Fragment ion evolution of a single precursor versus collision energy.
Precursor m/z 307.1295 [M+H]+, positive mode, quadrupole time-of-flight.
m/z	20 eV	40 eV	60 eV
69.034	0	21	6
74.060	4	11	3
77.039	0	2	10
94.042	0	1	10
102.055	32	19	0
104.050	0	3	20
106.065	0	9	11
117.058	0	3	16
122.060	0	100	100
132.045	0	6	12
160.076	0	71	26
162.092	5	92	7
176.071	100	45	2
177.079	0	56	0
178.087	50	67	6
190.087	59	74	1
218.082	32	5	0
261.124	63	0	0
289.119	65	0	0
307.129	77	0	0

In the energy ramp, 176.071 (C10H10NO2+) starts as the base peak and 122.060 (C7H8NO+) ends as it.
Key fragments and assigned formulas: 289.119 C15H17N2O4+, 261.124 C14H17N2O3+, 218.082 C12H12NO3+, 190.087 C11H12NO2+, 178.087 C10H12NO2+, 177.079 C10H11NO2+, 176.071 C10H10NO2+, 162.092 C10H12NO+. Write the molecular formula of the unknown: C15H18N2O5. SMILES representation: CN(CC(=O)O)C(=O)COc1ccc(N2CCCC2=O)cc1.
